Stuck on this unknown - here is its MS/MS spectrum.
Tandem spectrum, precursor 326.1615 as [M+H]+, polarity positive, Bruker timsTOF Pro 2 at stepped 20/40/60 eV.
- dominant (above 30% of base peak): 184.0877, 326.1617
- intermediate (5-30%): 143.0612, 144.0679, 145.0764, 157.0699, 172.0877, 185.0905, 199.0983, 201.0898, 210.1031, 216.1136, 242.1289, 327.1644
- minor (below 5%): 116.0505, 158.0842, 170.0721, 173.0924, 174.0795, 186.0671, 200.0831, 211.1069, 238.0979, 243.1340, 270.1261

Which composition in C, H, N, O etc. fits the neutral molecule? C17H19N5O2
Structure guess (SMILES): COC1CC(c2nc(C)no2)N(c2ncnc3c(C)cccc23)C1
What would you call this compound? 4-[(2R,4R)-4-methoxy-2-(3-methyl-1,2,4-oxadiazol-5-yl)pyrrolidin-1-yl]-8-methylquinazoline
